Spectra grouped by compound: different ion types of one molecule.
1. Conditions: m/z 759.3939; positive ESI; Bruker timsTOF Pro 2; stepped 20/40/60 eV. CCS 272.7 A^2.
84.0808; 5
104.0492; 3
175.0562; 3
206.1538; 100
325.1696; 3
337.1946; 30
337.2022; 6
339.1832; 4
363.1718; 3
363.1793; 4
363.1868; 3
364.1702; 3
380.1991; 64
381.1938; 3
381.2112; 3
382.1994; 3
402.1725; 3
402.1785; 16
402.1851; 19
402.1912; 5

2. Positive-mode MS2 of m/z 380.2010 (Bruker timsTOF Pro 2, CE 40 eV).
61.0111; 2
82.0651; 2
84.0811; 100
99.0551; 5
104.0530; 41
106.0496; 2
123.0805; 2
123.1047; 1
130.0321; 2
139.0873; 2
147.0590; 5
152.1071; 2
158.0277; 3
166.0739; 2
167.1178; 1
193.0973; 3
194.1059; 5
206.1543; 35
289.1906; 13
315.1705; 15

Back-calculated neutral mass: 379.1933 from 759.3939 as [2M+H]+, 379.1937 from 380.2010 as [M+H]+.
Question: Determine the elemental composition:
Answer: C19H29N3O3S
Question: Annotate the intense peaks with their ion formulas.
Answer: from the [2M+H]+ precursor, 380.1991 C19H30N3O3S+; 337.1946 C18H29N2O2S+; 206.1538 C13H20NO+; 84.0808 C5H10N+
Question: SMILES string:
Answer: CSCCC(NC(N)=O)C(=O)N1CCC(Oc2cc(C)ccc2C)CC1
